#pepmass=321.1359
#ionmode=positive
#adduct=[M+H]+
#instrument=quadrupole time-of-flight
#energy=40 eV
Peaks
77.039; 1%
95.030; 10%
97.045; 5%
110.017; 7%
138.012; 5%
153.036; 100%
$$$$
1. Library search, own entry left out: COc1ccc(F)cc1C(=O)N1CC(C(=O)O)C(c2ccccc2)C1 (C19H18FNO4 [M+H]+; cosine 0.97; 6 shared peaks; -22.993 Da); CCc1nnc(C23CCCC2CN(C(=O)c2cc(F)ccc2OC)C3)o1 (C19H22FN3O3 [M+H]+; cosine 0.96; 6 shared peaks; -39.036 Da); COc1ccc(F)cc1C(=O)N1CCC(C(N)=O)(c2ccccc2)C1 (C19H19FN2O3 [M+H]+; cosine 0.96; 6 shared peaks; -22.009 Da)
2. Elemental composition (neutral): C15H17FN4O3
3. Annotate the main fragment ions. 153.036 C8H6FO2+, 97.045 C6H6F+, 95.030 C6H4F+
4. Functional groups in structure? amide; alcohol; methoxy; benzene ring; pyrrolidine; aryl fluoride
5. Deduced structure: COc1ccc(F)cc1C(=O)N1CCC(O)(Cn2ccnn2)C1
